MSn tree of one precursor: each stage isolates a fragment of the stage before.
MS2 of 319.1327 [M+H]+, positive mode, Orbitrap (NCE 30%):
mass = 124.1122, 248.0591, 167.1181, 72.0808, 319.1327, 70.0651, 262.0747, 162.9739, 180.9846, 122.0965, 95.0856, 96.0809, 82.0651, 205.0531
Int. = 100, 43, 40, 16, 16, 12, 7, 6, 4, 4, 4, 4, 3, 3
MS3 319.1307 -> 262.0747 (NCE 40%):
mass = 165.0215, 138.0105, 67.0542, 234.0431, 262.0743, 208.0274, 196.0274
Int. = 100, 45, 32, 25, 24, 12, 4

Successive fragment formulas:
C16H20ClN4O+ -(C3H7N)-> C13H13ClN3O+
FORMULA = C16H19ClN4O
SMILES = Clc1cccc(-c2nnc(NC3CCN(C4CC4)CC3)o2)c1
